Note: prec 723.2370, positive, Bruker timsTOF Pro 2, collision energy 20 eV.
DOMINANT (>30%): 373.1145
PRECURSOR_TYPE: [2M+Na]+
Provide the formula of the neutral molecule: C18H17F3N2O2
Any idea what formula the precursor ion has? C36H34F6N4NaO4+
